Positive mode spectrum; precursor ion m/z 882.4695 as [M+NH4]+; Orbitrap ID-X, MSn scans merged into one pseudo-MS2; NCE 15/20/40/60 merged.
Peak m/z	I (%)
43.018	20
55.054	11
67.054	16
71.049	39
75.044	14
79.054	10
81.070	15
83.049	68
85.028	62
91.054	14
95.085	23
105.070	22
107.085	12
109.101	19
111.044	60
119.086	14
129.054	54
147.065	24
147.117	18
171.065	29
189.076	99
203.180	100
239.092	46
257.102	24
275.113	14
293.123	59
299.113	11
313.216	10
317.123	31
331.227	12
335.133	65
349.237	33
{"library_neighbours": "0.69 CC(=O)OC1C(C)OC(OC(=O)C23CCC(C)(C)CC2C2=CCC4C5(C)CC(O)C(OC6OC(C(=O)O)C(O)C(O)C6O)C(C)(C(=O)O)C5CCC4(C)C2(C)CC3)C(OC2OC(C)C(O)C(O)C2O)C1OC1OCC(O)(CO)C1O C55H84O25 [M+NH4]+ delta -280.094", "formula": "C41H68O19", "fragments": "335.133 C14H23O9+, 293.123 C12H21O8+, 203.180 C15H23+, 189.076 C8H13O5+, 129.054 C6H9O3+, 111.044 C6H7O2+, 85.028 C4H5O2+, 83.049 C5H7O+", "smiles": "C=CC(C)(O)CCC=C(C)CCC=C(C)COC1OC(C)C(OC2OC(C)C(OC3OC(C)C(OC4OC(C)C(OC(C)=O)C(O)C4O)C(O)C3O)C(O)C2O)C(O)C1O"}
